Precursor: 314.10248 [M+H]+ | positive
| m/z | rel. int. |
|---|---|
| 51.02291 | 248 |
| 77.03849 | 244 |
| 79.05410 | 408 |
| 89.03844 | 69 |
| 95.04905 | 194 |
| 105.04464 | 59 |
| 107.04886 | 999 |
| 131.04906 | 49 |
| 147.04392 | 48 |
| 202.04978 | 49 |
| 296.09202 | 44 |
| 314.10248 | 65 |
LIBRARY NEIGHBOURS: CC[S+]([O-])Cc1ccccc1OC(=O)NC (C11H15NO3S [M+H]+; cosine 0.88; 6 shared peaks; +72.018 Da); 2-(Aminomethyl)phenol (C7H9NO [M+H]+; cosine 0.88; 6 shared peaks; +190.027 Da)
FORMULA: C17H15NO5
PRECURSOR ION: C17H16NO5+
FRAGMENTS: 202.04978 C11H8NO3+, 131.04906 C9H7O+, 107.04886 C7H7O+, 95.04905 C6H7O+, 89.03844 C7H5+, 79.05410 C6H7+, 77.03849 C6H5+, 51.02291 C4H3+
DIAGNOSTIC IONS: 77.03849 = phenyl
SMILES: O=C(NCCC(O)c1ccco1)c1cc(=O)c2ccccc2o1
INSTRUMENT: Orbitrap ID-X, MSn scans merged into one pseudo-MS2
COLLISION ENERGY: stepped or merged NCE 15/20/40/60
